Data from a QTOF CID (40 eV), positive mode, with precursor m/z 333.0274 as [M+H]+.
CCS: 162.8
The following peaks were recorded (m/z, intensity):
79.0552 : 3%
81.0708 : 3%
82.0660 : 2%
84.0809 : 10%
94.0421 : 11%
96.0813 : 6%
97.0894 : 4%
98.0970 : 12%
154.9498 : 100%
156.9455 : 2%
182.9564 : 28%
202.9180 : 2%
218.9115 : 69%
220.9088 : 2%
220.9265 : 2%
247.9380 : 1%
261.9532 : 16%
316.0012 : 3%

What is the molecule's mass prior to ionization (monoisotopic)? 332.0194
Precursor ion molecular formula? C12H18BrN2O2S+
Which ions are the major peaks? 261.9532 C8H9BrNO2S+; 218.9115 C6H4BrO2S+; 154.9498 C6H4Br+; 98.0970 C6H12N+; 84.0809 C5H10N+
Fragment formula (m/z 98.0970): C6H12N+
Loss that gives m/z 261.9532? C4H9N
Signature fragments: 84.0809 = tetrahydropyridinium (piperidine type)
Give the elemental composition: C12H17BrN2O2S
Rings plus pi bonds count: 5
What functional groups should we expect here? primary amine, sulfonamide, benzene ring, piperidine, aryl bromide
In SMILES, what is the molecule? NCC1CCCCN1S(=O)(=O)c1ccccc1Br
